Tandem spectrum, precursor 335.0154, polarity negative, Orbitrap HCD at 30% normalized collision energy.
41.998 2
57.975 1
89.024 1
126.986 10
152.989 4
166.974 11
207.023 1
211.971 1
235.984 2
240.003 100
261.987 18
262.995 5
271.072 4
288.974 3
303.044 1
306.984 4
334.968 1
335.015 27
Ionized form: [M-H]-
Best-fit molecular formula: C14H12N2O4S2
Looking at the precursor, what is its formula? C14H11N2O4S2-
Annotated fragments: 306.984 C12H7N2O4S2-; 262.995 C11H7N2O2S2-; 261.987 C11H6N2O2S2-; 240.003 C9H8N2O2S2-; 166.974 C6H3N2S2-
NEUTRAL_LOSSES: C2H4 (ethylene) to 306.984
RDBE: 10
Deduced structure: CCOC(=O)c1sc(NC(=O)c2ccco2)c(SC#N)c1C
